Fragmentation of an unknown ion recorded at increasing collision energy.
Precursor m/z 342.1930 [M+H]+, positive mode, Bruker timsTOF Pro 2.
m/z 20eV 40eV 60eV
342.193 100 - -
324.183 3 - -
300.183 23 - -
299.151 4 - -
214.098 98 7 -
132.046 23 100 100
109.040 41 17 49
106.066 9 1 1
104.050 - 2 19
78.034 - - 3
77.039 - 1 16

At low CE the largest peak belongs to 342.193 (C18H24N5O2+); by high CE, 132.046 (C8H6NO+) is largest.
1. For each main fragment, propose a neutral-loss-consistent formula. 300.183 C16H22N5O+, 214.098 C12H12N3O+, 132.046 C8H6NO+, 109.040 C5H5N2O+, 104.050 C7H6N+, 77.039 C6H5+
2. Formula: C18H23N5O2
3. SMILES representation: CC(=O)N1CCN(Cc2cccc(NC(=O)c3cnn(C)c3)c2)CC1
4. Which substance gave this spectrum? N-{3-[(4-acetylpiperazin-1-yl)methyl]phenyl}-1-methyl-1H-pyrazole-4-carboxamide
